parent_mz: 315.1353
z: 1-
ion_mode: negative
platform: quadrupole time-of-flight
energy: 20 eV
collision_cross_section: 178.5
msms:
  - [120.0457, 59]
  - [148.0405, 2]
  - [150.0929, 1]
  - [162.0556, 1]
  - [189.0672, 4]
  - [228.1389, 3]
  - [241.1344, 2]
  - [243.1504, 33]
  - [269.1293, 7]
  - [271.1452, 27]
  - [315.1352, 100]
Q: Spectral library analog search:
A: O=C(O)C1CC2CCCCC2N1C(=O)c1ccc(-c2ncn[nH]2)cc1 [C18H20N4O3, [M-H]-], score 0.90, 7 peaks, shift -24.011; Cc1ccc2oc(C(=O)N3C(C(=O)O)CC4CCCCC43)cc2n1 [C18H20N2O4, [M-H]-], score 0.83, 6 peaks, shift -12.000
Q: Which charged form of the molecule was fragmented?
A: [M-H]-
Q: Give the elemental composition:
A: C17H20N2O4
Q: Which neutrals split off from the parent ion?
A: CO2 (carbon dioxide) to 271.1452
Q: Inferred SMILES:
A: NC(=O)c1ccc(C(=O)N2C(C(=O)O)CC3CCCCC32)cc1
Q: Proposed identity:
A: 1-(4-carbamoylbenzoyl)-octahydro-1H-indole-2-carboxylic acid
